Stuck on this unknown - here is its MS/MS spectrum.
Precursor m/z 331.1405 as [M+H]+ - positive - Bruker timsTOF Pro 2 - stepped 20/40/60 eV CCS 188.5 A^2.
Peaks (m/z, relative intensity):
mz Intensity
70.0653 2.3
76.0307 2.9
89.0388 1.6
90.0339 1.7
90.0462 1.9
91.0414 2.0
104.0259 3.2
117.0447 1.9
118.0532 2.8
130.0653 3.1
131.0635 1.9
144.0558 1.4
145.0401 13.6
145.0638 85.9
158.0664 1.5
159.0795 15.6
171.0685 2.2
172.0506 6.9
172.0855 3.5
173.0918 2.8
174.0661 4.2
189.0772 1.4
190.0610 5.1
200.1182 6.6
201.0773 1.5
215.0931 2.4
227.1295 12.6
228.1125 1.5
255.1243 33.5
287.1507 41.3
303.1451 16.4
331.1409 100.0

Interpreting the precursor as [M+H]+ gives M = 331.1405 - 1.0073, i.e. 330.1332 Da.
Tolerance 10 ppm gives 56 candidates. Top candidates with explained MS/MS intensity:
C16H18N4O4 +1.3 ppm, 98%
C11H19ClN8O2 +3.9 ppm, 80%
C10H19N8O3P +4.4 ppm, 96%
C11H18F4N4O3 +5.2 ppm, 82%
Equal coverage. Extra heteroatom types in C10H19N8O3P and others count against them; C16H18N4O4 stands (+1.3 ppm, RDBE 10).
Peak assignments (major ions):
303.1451 C15H19N4O3+, loss of carbon monoxide (CO)
287.1507 C15H19N4O2+, loss of carbon dioxide (CO2)
255.1243 C14H15N4O+, loss of C2H4O3
227.1295 C13H15N4+, loss of C3H4O4
174.0661 C9H8N3O+, loss of C7H11NO3
172.0506 C9H6N3O+, loss of C7H13NO3
145.0638 C10H9O+, loss of C6H10N4O3
Structural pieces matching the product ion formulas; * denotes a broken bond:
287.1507 *C1(COC)CCCN1C(=O)c1ccc(-n2cnnc2)cc1
255.1243 *CC1(*)CCCN1C(=O)c1ccc(-n2cnnc2)cc1
174.0661 *C(=O)c1ccc(-n2cnnc2)cc1
172.0506 *C(=O)c1ccc(-n2cnnc2)cc1
Output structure COCC1(C(=O)O)CCCN1C(=O)c1ccc(-n2cnnc2)cc1, formula C16H18N4O4.
